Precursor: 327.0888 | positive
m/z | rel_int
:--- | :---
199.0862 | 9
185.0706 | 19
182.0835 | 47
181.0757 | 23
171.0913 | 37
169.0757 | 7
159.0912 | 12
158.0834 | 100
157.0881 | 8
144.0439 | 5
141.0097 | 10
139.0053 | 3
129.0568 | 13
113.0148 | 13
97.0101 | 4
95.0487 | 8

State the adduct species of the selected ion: [M+H]+
What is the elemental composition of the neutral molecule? C18H15ClN2O2
Functional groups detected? amide; benzene ring; pyridine; aryl chloride
Enter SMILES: Cc1ccc2cccc(NC(=O)COc3ccccc3Cl)c2n1
Name: 2-(2-chlorophenoxy)-N-(2-methylquinolin-8-yl)acetamide
MS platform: Orbitrap ID-X
CE: 60% (normalized)
